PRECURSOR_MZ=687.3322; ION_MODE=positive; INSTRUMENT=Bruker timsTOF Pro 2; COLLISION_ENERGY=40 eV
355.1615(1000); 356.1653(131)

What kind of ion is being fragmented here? [2M+Na]+. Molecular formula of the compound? C16H23F3N2O2.
